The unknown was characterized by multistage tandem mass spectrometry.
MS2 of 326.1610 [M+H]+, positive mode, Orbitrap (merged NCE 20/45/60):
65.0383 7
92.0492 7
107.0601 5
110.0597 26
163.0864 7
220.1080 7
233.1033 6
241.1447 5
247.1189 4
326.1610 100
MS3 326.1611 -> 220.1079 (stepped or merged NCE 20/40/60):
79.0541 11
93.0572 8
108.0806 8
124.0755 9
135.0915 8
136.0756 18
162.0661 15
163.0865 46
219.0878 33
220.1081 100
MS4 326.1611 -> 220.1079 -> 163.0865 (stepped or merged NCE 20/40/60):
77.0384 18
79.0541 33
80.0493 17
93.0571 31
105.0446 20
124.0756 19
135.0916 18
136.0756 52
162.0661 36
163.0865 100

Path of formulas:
C17H20N5O2+ -(C6H6N2)-> C11H14N3O2+ -(C2H3NO)-> C9H11N2O+
- Based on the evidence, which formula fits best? C17H19N5O2
- Structural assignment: CCc1cnc2c(c1NCc1ccccn1)c(=O)n(C)c(=O)n2C
